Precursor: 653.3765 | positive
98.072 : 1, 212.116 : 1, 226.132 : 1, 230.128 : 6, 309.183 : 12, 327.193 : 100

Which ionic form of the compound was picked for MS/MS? [2M+H]+. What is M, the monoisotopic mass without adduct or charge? 326.1855. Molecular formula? C17H22N6O. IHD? 10. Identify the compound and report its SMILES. Cc1cc(C)c(C#N)c(N2CCCC(O)(Cc3nncn3C)C2)n1. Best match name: 2-{3-hydroxy-3-[(4-methyl-4H-1,2,4-triazol-3-yl)methyl]piperidin-1-yl}-4,6-dimethylpyridine-3-carbonitrile. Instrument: Bruker timsTOF Pro 2. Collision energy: 40 eV. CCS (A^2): 240.8.
